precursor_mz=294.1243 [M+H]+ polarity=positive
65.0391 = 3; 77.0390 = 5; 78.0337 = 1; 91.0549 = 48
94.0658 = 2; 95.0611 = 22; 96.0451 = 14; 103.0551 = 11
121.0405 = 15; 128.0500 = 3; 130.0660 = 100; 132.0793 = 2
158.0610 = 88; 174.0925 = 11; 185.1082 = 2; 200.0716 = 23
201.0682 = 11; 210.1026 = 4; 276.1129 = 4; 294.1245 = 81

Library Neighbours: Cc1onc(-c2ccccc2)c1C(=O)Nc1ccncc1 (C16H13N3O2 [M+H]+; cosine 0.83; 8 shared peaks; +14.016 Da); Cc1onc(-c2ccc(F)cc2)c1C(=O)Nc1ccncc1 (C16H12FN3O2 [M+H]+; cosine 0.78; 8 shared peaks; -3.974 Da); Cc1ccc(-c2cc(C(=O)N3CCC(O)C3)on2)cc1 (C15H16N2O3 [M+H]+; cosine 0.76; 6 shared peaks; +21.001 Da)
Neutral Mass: 293.1164
Formula: C17H15N3O2
Smiles: Cc1ccccc1-c1noc(C)c1C(=O)Nc1ccncc1
Instrument: Bruker timsTOF Pro 2
Collision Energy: 20/40/60 eV combined
Ccs: 169.8
